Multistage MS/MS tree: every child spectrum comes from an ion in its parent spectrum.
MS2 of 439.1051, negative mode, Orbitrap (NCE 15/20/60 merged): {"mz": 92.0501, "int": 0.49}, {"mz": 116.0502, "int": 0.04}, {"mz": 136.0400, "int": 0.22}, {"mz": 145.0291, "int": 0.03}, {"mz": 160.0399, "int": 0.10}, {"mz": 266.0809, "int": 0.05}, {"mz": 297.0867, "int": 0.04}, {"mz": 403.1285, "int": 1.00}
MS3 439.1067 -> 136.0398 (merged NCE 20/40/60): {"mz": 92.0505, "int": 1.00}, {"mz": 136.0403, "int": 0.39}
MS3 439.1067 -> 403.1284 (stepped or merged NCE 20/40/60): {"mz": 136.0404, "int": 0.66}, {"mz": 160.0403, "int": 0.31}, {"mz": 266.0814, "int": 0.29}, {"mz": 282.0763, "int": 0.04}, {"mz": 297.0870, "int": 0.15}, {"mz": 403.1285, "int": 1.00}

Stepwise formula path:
C23H20ClN2O5- -(C16H14ClNO3)-> C7H6NO2-
C23H20ClN2O5- -(ClH)-> C23H19N2O5-
Ion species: [M+Cl]-
Elemental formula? C23H20N2O5
What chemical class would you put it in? Carboxylic acids and derivatives / Amino acids, peptides, and analogues
2D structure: O=C(O)c1ccc(NC(=O)C(Cc2ccc(O)cc2)NC(=O)c2ccccc2)cc1
Known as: bentiromide
